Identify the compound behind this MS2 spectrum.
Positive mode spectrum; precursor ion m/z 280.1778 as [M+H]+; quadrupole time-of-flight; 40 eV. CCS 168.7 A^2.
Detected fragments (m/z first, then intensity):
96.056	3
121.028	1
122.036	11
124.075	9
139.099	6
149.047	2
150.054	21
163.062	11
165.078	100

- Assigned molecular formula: C13H21N5O2
- Which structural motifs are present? methoxy; aniline nitrogen; urea; pyrimidine
- Putative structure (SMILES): COCC1(NC(=O)Nc2cnc(N(C)C)nc2)CCC1
